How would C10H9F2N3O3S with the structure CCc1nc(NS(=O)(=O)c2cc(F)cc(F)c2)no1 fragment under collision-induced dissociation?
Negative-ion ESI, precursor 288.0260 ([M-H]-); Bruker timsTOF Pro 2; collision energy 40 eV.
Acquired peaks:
mz | Abund | label
113.022 | 100 | C6H3F2-
93.014 | 23 | C6H2F-
176.983 | 23 | C6H3F2O2S-
216.989 | 9 | 
73.008 | 4 | C6H-
153.027 | 3 | 
129.016 | 3 | 
